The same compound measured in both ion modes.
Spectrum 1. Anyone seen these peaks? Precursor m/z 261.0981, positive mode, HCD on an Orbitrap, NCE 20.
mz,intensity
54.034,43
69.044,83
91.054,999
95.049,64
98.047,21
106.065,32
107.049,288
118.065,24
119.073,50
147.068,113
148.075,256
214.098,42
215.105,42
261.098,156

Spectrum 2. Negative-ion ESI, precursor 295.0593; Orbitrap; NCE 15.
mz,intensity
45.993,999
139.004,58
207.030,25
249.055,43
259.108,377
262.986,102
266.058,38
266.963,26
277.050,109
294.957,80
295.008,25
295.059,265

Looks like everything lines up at 260.0908 from 261.0981 as [M+H]+; 260.0899 from 295.0593 as [M+Cl]- neutral.
- Formula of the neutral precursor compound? C12H12N4O3
- Product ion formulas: from the [M+H]+ precursor, 148.075 C9H10NO+; 119.073 C8H9N+; 91.054 C7H7+; 69.044 C3H5N2+; 54.034 C3H4N+
- What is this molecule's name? Benznidazole
- Tentative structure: O=C(Cn1ccnc1[N+](=O)[O-])NCc1ccccc1
